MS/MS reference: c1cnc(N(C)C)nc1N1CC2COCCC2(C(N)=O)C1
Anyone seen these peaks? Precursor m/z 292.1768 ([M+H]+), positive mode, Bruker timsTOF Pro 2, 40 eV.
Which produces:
109.0645 5
122.0718 6
138.0907 9
139.0982 6
151.0986 14
159.0816 3
165.1143 3
177.1140 8
188.1059 3
189.1141 7
203.1296 7
215.1298 5
217.1453 13
229.1458 5
247.1561 100
292.1776 37
Collision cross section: 170.2
